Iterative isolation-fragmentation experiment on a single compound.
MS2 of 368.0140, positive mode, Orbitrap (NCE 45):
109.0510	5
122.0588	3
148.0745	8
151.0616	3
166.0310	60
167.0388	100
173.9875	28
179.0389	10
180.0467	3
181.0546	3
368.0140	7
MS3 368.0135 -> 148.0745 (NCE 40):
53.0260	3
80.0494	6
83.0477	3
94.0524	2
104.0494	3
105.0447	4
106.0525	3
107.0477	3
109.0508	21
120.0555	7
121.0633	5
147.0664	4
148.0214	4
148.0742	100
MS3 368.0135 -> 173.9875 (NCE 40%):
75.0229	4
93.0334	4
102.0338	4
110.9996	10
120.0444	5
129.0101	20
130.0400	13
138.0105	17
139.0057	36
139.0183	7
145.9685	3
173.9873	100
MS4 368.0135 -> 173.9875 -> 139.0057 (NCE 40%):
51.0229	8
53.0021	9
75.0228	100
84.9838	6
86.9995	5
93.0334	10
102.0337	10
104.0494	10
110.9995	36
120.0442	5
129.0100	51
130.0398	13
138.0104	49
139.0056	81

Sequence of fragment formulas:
C14H12Cl2N5OS+ -(C7H6N4OS)-> C7H6Cl2N+
- The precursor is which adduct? [M+H]+
- Proposed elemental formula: C14H11Cl2N5OS
- Structure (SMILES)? c1nnc2nc(C)cc(SCC(=O)Nc3c(Cl)cccc3Cl)n12
- Annotated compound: N-(2,6-dichlorophenyl)-2-[(7-methyl[1,2,4]triazolo[4,3-a]pyrimidin-5-yl)sulfanyl]acetamide
